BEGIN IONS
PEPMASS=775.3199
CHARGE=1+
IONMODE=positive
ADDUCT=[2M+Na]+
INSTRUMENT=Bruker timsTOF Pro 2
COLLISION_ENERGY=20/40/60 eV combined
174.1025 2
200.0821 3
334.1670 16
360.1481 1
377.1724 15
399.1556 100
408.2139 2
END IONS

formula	C20H20N6O2
fragments	200.0821 C11H10N3O+
smiles	CCc1c(C(=O)Nc2ccc3c(c2)N(C(N)=O)CC3)cnn1-c1ccccn1
